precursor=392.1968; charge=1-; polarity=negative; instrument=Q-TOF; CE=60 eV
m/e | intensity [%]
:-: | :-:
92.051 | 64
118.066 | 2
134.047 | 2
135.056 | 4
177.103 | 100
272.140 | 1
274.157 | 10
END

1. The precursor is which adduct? [M-H]-
2. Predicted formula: C23H27N3O3
3. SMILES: CC(C)NC(=O)c1ccc(NC(=O)C2CCCN2C(=O)Cc2ccccc2)cc1
